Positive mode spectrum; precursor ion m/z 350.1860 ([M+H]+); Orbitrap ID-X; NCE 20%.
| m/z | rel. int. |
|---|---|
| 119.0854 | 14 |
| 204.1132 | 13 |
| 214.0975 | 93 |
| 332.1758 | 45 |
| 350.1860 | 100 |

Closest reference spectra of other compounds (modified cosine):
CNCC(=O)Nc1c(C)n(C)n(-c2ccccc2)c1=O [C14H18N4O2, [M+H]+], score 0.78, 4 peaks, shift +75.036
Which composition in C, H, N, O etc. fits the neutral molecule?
C21H23N3O2
Losses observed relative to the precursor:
H2O (water) to 332.1758
Which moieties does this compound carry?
amide; benzene ring; pyrazole
Structural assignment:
Cc1c(NC(=O)C(C)(C)c2ccccc2)c(=O)n(-c2ccccc2)n1C
What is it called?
N-(1,5-dimethyl-3-oxo-2-phenyl-2,3-dihydro-1H-pyrazol-4-yl)-2-methyl-2-phenylpropanamide
